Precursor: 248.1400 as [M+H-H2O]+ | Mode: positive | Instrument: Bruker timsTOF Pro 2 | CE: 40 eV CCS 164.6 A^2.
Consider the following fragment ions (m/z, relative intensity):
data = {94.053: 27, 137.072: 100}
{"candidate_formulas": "C10H20FN3O4 (-1.9 ppm), C13H19N3O3 (+2.4 ppm), C11H24NO4P (-3.8 ppm), C13H19F4N (-7.8 ppm), C13H22ClF2N (+9.1 ppm); 10 CHNOPSFCl formulas within 10 ppm", "formula": "C13H19N3O3", "precursor_ion": "C13H18N3O2+", "fragments": "137.072 C7H9N2O+, 94.053 C5H6N2+", "smiles": "CC(C)c1cc(C(=O)NCC2(C(=O)O)CCC2)n[nH]1"}
